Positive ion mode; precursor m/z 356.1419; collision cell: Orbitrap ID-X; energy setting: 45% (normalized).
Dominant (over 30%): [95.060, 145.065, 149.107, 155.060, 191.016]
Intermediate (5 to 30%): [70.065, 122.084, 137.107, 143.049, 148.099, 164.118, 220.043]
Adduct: [M+H]+
Formula: C19H21N3O2S
Smiles: Cn1cc(C2CCCN(S(=O)(=O)c3cccc4ccccc34)C2)cn1
